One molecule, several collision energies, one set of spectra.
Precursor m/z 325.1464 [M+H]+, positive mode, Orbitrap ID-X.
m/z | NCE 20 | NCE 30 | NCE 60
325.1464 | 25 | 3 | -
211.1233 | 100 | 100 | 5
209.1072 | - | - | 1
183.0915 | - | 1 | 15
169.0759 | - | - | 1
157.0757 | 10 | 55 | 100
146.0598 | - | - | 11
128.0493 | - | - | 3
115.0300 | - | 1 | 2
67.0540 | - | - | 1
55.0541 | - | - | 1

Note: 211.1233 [C14H15N2+] is the top peak at low CE, replaced by 157.0757 [C10H9N2+] once the energy is high.
1. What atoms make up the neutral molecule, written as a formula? C18H17FN4O
2. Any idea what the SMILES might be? Fc1cnc(OC2CCN(c3ccc4ccccc4n3)CC2)nc1
